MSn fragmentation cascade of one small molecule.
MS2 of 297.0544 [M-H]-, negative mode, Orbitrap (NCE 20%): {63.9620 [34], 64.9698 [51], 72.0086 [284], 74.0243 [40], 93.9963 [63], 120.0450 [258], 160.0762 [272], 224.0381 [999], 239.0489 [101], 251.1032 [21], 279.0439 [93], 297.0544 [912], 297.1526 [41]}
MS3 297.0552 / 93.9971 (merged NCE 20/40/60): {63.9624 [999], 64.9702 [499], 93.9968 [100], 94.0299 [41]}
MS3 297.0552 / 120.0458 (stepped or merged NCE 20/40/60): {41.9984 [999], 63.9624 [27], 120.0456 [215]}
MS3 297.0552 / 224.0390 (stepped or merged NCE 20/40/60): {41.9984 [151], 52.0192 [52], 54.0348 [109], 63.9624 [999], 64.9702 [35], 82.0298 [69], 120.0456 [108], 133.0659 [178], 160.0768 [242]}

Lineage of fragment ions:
C12H13N2O5S-, minus C11H9NO3 gives CH4NO2S-
C12H13N2O5S-, minus C5H7NO4S gives C7H6NO-
C12H13N2O5S-, minus C2H3NO2 gives C10H10NO3S-
Molecular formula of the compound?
C12H14N2O5S
Proposed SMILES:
O=C(O)CNS(=O)(=O)C1CN(C(=O)c2ccccc2)C1
